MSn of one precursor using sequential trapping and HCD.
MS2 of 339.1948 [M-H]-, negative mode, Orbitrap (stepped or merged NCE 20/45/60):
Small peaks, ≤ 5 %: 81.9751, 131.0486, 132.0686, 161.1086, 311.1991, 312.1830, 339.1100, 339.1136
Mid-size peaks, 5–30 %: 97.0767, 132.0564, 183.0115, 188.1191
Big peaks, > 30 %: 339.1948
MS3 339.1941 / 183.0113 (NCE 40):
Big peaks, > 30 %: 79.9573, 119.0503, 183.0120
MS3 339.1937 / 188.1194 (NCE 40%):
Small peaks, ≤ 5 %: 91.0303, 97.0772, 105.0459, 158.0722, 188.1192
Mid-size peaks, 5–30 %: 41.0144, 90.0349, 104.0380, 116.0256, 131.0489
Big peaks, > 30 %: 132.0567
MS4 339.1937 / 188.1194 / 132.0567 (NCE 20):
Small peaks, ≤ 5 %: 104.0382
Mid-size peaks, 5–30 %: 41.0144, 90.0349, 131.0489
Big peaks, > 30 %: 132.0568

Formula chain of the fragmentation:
C18H23N6O-, minus C7H9N3O gives C11H14N3-, minus C4H8 gives C7H6N3-
{"formula": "C18H24N6O", "smiles": "CCC(C)n1ncc2c(C(=O)Nc3c(C)nn(C)c3C)cc(C)nc21"}
